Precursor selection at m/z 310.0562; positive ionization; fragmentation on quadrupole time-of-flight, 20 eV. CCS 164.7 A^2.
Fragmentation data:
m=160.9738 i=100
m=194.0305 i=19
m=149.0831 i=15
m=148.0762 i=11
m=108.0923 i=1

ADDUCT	[M+H-CH3OH]+
FORMULA	C15H19NO4S2
SMILES	COCC(NS(=O)(=O)c1sccc1C)c1cccc(OC)c1
